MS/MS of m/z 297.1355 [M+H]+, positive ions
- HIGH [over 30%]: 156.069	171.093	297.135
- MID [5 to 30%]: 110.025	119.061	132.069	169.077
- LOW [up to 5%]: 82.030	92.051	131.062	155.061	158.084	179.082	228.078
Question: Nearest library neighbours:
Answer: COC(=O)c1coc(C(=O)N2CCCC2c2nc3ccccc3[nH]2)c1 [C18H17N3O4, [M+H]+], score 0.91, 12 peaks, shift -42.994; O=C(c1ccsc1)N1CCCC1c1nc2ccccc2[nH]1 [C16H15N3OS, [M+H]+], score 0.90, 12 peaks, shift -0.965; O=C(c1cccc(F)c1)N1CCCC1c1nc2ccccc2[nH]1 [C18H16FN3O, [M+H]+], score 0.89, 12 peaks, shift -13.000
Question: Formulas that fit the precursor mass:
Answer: C10H22Cl2N6 (-0.3 ppm), C16H16N4O2 (+3.0 ppm), C11H22FN2O4P (-6.4 ppm), C13H26ClO3P (-8.7 ppm); 29 CHNOPSFCl formulas within 10 ppm
Question: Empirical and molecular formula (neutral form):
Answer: C16H16N4O2
Question: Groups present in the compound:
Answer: amide, benzene ring, pyrrolidine, imidazole
Question: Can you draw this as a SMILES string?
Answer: Cc1cc(C(=O)N2CCCC2c2nc3ccccc3[nH]2)on1
Question: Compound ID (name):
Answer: 2-[1-(3-methyl-1,2-oxazole-5-carbonyl)pyrrolidin-2-yl]-1H-1,3-benzodiazole
Question: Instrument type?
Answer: Bruker timsTOF Pro 2
Question: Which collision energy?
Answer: stepped 20/40/60 eV
Question: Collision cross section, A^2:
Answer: 171.8
